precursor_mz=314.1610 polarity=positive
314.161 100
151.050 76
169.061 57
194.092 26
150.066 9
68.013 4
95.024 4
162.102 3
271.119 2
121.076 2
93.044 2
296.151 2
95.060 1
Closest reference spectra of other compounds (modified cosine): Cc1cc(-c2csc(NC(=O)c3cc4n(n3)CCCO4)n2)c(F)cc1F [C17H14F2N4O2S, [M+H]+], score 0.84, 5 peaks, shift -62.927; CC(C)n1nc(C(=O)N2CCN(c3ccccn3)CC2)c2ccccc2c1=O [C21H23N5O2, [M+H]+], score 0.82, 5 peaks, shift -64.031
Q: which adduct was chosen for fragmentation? [M+H]+
Formula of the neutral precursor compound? C16H19N5O2
Calculated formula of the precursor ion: C16H20N5O2+
What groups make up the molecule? amide, pyridine, piperazine, pyrazole
Structural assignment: c1c(C(=O)N2CCN(c3ccccn3)CC2)nn2c1OCCC2
Instrument: Orbitrap ID-X
Collision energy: NCE 20/30/60 merged
